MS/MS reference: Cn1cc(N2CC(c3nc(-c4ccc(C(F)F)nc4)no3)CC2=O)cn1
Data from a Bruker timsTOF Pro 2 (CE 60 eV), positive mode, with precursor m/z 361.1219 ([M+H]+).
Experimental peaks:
76.019	3
80.051	2
81.046	3
83.061	3
95.061	5
96.025	8
96.045	2
108.056	4
110.072	17
123.036	12
124.051	3
128.031	7
136.087	5
150.047	100
151.031	4
170.054	7
